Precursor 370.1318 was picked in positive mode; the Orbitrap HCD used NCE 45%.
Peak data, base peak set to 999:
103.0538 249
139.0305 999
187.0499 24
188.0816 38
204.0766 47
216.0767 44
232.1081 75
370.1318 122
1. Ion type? [M+H]+
2. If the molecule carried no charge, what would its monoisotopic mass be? 369.1244
3. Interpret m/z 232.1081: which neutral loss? C8H7Cl
4. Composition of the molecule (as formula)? C20H20ClN3O2
5. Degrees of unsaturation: 12
6. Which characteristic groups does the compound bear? aniline nitrogen; benzene ring; aryl chloride
7. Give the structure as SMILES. CCOc1ccccc1-n1ccnc(NCCc2ccc(Cl)cc2)c1=O
8. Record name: 3-{[2-(4-chlorophenyl)ethyl]amino}-1-(2-ethoxyphenyl)-1,2-dihydropyrazin-2-one
